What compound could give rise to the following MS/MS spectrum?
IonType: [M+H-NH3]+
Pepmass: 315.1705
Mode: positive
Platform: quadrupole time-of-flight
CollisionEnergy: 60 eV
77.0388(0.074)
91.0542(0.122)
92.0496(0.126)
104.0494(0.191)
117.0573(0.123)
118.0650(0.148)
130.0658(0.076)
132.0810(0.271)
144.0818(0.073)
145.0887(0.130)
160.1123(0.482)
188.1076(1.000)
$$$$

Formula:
C18H25N3O3
Predicted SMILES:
C1CCCCN1c1ccc(C(=O)N2CC(OC)CC2C(N)=O)cc1
